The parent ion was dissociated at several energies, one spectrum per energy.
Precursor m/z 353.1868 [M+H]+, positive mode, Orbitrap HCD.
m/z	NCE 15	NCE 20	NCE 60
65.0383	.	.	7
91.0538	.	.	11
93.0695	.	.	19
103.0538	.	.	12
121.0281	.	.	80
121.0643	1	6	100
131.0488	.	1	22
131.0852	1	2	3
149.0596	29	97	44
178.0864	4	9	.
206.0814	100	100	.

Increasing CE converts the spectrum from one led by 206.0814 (C11H12NO3+) to one led by 121.0643 (C8H9O+).
Q: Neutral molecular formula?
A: C21H24N2O3
Q: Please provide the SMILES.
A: CCOc1ccccc1C(=O)NCC(=O)NC1CC(c2ccccc2)C1
